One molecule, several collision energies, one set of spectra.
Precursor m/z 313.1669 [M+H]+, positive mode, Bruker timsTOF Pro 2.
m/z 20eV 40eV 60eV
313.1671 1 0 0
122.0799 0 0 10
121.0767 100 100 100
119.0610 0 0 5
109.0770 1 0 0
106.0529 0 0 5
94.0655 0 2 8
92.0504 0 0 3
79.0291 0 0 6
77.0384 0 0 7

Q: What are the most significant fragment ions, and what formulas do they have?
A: 121.0767 C7H9N2+
Q: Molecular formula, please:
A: C17H20N4O2
Q: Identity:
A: 5-(2-methoxyethyl)-N-({4H,5H,6H-pyrrolo[1,2-b]pyrazol-3-yl}methyl)-1,3-benzoxazol-2-amine
Q: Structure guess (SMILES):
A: COCCc1ccc2oc(NCc3cnn4c3CCC4)nc2c1
